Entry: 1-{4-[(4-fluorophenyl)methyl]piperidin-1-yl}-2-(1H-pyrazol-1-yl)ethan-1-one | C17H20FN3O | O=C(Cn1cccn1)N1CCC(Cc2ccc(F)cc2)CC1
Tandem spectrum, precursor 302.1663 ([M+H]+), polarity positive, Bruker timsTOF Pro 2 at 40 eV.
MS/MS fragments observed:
       M/Z       Int. assignment
--------------------------------
    81.046      0.708
    82.066      0.111     C5H8N+
    96.081      0.065    C6H10N+
   109.046      0.467     C7H6F+
   135.061      0.097     C9H8F+
   147.061      0.065    C10H8F+
   149.077      0.107   C10H10F+
   163.092      0.125   C11H12F+
   192.119      0.928  C12H15FN+
   194.135      0.489  C12H17FN+
   206.135      1.000  C13H17FN+
   302.167      0.076 C17H21FN3O+
